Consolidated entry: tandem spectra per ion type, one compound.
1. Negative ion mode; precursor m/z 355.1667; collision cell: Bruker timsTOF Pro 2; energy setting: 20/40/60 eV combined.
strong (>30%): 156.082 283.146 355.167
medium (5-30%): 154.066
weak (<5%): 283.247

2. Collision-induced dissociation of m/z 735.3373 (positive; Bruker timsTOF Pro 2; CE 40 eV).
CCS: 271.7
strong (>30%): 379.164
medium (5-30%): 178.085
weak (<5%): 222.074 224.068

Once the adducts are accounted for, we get 356.1740 from 355.1667 as [M-H]-, 356.1740 from 735.3373 as [2M+Na]+.
What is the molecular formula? C20H24N2O4
Top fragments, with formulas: from the [2M+Na]+ precursor, 379.164 C20H24N2NaO4+, 222.074 C9H13NNaO4+, 178.085 C8H13NNaO2+
Best-matching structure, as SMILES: Cn1c(C(=O)N(CCC(=O)O)C2CCOCC2)ccc1-c1ccccc1
